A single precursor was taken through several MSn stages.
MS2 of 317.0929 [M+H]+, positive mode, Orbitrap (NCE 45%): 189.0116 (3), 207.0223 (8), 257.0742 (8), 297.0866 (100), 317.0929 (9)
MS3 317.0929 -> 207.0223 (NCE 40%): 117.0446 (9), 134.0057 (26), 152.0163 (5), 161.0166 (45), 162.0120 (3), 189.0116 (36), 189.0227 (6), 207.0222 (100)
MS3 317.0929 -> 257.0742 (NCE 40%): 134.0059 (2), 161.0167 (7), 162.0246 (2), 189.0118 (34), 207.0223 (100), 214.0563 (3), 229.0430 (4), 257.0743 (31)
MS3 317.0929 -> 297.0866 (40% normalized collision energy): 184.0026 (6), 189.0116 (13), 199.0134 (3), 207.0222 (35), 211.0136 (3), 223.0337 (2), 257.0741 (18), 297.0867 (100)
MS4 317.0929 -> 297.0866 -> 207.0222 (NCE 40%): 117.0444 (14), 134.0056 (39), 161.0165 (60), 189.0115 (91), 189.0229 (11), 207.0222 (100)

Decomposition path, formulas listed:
C14H16F3N2OS+ -(F3H3)-> C14H13N2OS+
C14H16F3N2OS+ -(FH)-> C14H15F2N2OS+
formula: C14H15F3N2OS
smiles: OCC1CCN(c2nc3c(C(F)(F)F)cccc3s2)CC1
